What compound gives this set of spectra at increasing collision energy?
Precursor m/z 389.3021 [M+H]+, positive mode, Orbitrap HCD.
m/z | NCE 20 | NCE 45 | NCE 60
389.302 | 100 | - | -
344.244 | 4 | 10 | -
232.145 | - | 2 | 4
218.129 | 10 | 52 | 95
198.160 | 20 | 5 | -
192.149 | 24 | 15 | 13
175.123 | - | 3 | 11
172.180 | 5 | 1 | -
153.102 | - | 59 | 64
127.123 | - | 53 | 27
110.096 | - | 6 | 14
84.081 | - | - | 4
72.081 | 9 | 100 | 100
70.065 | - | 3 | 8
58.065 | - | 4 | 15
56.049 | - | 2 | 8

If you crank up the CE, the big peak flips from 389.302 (C21H37N6O+) to 72.081 (C4H10N+).
FORMULA: C21H36N6O
SMILES: CN(C)CCN1CCC(NC(=O)NCC2CCN(c3ccncc3)CC2)CC1
